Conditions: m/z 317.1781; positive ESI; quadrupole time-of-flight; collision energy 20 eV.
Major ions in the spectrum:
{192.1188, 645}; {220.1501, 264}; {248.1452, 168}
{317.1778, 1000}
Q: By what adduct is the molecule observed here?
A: [M+H]+
Q: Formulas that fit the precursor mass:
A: C16H28O4S (0.0 ppm), C15H26FN2O2P (-2.4 ppm), C17H21FN4O (+2.8 ppm), C11H26ClFN4O3 (+9.7 ppm); 24 CHNOPSFCl formulas within 10 ppm
Q: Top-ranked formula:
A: C17H21FN4O
Q: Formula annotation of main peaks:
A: 248.1452 C15H19FNO+; 220.1501 C14H19FN+; 192.1188 C12H15FN+
Q: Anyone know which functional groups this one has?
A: amide; benzene ring; piperidine; aryl fluoride
Q: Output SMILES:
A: CC(C(=O)N1CCC(Cc2ccc(F)cc2)CC1)n1cncn1
